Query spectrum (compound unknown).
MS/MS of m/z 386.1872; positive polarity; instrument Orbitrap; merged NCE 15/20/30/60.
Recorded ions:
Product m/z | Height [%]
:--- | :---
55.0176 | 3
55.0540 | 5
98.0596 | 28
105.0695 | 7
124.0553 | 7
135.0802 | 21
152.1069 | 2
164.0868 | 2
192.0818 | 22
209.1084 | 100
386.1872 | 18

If [M+H]+ is correct, the neutral compound is 386.1872 - 1.0073 = 385.1799 Da.
39 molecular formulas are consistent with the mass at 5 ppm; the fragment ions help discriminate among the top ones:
C21H24FN3O3 -0.6 ppm, 100%
C14H21F2N9O2 +3.4 ppm, 100%
C18H25F2N3O4 -3.6 ppm, 100%
Coverage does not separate C21H24FN3O3 from C14H21F2N9O2; the formula is C21H24FN3O3 (-0.6 ppm, RDBE 11).
MS2 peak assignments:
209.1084 C11H14FN2O+, loss of C10H11NO2
192.0818 C11H11FNO+, loss of C10H14N2O2
135.0802 C9H11O+, loss of C12H14FN3O2
124.0553 C7H7FN+, loss of C14H18N2O3
105.0695 C8H9+, loss of C13H16FN3O3
98.0596 C5H8NO+, loss of C16H17FN2O2
55.0540 C4H7+, loss of C17H18FN3O3
Substructures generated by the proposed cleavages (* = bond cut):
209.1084 *NCC1CC(=O)N(c2ccc(F)cc2)C1
192.0818 *CC1CC(=O)N(c2ccc(F)cc2)C1
135.0802 *CCc1ccc(OC)cc1
124.0553 *CN(*)c1ccc(F)cc1
Output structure COc1ccc(CCNC(=O)NCC2CC(=O)N(c3ccc(F)cc3)C2)cc1, formula C21H24FN3O3.
